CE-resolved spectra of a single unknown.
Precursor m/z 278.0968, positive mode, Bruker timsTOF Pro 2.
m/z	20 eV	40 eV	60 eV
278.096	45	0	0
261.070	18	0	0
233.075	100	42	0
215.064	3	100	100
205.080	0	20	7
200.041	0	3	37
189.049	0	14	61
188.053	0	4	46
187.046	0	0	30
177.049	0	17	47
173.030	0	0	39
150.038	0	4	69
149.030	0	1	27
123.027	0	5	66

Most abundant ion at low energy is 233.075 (C12H13N2OS+); at high energy it is 215.064 (C12H11N2S+).
Identify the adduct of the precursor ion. [M+H]+. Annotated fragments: 261.070 C13H13N2O2S+, 233.075 C12H13N2OS+, 215.064 C12H11N2S+, 205.080 C11H13N2S+, 200.041 C11H8N2S+, 189.049 C10H9N2S+, 188.053 C11H10NS+, 187.046 C11H9NS+. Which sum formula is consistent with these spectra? C13H15N3O2S. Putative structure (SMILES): Cc1cccc2nc(N3CC(O)CC3C(N)=O)sc12.
